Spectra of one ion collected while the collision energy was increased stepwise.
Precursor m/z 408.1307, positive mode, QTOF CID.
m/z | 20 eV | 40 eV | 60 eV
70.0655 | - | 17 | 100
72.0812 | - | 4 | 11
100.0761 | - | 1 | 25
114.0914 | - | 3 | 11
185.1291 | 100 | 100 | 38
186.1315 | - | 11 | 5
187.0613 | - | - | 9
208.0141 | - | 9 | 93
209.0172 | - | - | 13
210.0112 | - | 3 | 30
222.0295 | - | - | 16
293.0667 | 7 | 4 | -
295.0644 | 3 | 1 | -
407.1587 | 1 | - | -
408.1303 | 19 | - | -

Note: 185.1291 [C9H17N2O2+] is the top peak at low CE, replaced by 70.0655 [C4H8N+] once the energy is high.
{"adduct": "[M+H]+", "fragments": "185.1291 C9H17N2O2+, 114.0914 C6H12NO+, 100.0761 C5H10NO+, 72.0812 C4H10N+, 70.0655 C4H8N+", "formula": "C17H21ClF3N3O3", "name": "N-[4-chloro-3-(trifluoromethyl)phenyl]-2-{methyl[2-(morpholin-4-yl)-2-oxoethyl]amino}propanamide", "smiles": "CC(C(=O)Nc1ccc(Cl)c(C(F)(F)F)c1)N(C)CC(=O)N1CCOCC1"}
